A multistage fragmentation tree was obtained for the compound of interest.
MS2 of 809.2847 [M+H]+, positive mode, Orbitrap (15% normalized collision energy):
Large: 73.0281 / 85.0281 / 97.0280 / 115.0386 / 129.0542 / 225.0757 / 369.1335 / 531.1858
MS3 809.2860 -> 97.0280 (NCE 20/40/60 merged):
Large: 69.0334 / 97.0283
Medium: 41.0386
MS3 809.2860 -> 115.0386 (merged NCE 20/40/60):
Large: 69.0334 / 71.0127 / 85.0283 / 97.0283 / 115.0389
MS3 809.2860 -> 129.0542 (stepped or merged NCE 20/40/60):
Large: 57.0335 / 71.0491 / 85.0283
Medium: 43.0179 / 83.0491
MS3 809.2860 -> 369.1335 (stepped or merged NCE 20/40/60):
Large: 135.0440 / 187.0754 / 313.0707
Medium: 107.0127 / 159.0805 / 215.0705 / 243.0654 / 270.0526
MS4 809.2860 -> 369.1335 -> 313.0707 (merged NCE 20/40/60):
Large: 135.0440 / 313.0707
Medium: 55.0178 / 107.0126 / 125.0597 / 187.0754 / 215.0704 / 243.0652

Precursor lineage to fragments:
C38H49O19+ -(C33H44O17)-> C5H5O2+
C38H49O19+ -(C33H42O16)-> C5H7O3+
C38H49O19+ -(C32H40O16)-> C6H9O3+
C38H49O19+ -(C17H28O13)-> C21H21O6+ -(C4H8)-> C17H13O6+
Formula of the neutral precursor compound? C38H48O19. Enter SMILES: COc1ccc(-c2oc3c(CC=C(C)C)c(OC4OC(CO)C(O)C(O)C4O)cc(O)c3c(=O)c2OC2OC(C)C(O)C(O)C2OC2OCC(O)C(O)C2O)cc1. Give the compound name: Epimedin B.
